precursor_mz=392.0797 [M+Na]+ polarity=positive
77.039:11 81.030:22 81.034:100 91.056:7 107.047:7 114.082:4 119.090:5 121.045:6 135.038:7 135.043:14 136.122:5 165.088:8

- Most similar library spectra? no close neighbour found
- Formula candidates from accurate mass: C19H16ClF4N (-0.7 ppm), C17H15N5O3S (+2.5 ppm), C12H21ClF4NO3P (+5.7 ppm), C12H18F6NO3P (-6.4 ppm), C13H17F2NO9 (+9.1 ppm); 130 CHNOPSFCl formulas within 10 ppm
- Identify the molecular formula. C17H15N5O3S
- MS2 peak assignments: 91.056 C7H7+; 81.034 C5H5O+; 77.039 C6H5+
- Signature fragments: 77.039 = phenyl
- So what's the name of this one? 3-[({4-[(furan-2-yl)methyl]-4H-1,2,4-triazol-3-yl}sulfanyl)methyl]-5-(4-methoxyphenyl)-1,2,4-oxadiazole
- Structural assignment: COc1ccc(-c2nc(CSc3nncn3Cc3ccco3)no2)cc1
- Which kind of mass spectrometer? Bruker timsTOF Pro 2
- Which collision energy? 60 eV
- CCS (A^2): 197.3
